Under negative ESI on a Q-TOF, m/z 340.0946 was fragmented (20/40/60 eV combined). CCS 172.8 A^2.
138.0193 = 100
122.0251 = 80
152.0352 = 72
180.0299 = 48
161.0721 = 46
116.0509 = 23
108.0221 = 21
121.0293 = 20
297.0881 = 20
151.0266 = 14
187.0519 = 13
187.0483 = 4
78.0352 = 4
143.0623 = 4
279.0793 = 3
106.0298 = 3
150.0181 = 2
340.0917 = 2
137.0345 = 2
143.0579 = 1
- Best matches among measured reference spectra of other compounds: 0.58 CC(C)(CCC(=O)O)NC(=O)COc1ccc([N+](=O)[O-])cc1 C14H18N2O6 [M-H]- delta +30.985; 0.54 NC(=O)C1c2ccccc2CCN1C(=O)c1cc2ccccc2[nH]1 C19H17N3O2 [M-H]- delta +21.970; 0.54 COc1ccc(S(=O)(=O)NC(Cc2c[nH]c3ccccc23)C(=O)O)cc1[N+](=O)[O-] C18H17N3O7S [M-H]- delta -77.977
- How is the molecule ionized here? [M-H]-
- Which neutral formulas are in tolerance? C11H20ClF4NO4 (+0.5 ppm), C17H15N3O5 (+2.1 ppm), C10H20FN5O3S2 (+8.0 ppm); 79 CHNOPSFCl formulas within 10 ppm
- Best-fit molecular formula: C17H15N3O5
- Detected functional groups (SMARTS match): amide, nitro, benzene ring
- Any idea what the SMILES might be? NC(=O)C1Cc2ccccc2N1C(=O)COc1ccc([N+](=O)[O-])cc1
